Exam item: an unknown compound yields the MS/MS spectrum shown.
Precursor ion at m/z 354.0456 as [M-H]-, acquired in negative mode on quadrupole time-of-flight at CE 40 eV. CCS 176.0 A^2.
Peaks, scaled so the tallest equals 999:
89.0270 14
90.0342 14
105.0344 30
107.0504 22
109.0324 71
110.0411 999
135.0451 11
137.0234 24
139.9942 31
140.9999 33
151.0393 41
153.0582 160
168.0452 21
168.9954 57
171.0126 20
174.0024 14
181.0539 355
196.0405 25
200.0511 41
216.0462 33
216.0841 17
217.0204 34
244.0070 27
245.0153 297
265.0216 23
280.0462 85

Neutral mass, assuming [M-H]-: 354.0456 + 1.0073 = 355.0529 Da.
121 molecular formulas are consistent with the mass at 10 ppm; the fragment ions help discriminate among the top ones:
C10H13Cl2F2N7O +0.6 ppm, 100%
C15H14FNO6S +0.8 ppm, 98%
C11H13N7O3S2 +2.1 ppm, 100%
Explained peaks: C15H14FNO6S ties C11H13N7O3S2. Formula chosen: C15H14FNO6S (+0.8 ppm, RDBE 9).
Annotated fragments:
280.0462 C13H11FNO3S-, loss of C2H2O3
151.0393 C8H7O3-, loss of C7H6FNO3S
139.9942 C6H4O2S-, loss of C9H9FNO4
110.0411 C6H5FN-, loss of C9H8O6S
Compound: COc1cc(S(=O)(=O)Nc2ccccc2F)cc(C(=O)O)c1OC; Formula: C15H14FNO6S
